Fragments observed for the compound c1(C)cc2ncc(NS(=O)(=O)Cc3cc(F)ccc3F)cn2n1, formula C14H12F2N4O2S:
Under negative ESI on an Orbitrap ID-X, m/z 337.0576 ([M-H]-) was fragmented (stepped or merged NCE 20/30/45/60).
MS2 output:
61.970 6 NOS-
146.059 51 C7H6N4-
210.021 46
253.088 15
269.083 11
337.057 100 C14H11F2N4O2S-
